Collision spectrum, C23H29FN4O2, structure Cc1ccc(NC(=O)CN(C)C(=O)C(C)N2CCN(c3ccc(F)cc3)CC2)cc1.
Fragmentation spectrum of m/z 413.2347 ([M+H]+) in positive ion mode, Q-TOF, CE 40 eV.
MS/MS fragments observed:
Mass | Intensity | label
84.0813 | 11 | C5H10N+
122.0406 | 3 | C7H5FN+
150.0720 | 19 | C9H9FN+
178.0909 | 9 | C10H11FN2+
207.1297 | 100 | C12H16FN2+
Collision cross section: 204.9
